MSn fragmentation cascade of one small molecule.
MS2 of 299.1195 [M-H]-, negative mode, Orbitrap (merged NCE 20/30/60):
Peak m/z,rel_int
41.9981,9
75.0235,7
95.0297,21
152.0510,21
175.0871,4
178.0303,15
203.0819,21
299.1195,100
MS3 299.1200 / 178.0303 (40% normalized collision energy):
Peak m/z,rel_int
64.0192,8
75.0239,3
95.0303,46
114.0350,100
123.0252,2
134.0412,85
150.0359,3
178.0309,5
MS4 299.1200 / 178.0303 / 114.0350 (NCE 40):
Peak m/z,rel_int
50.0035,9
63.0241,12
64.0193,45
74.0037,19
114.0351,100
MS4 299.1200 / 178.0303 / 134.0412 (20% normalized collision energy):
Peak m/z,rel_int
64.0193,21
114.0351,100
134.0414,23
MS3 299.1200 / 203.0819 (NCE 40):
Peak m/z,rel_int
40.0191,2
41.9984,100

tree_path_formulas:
C17H16FN2O2-, minus C6H5F gives C11H11N2O2-
Which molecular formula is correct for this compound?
C17H17FN2O2
Q: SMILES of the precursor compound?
CC(NC(=O)CNC(=O)c1cccc(F)c1)c1ccccc1
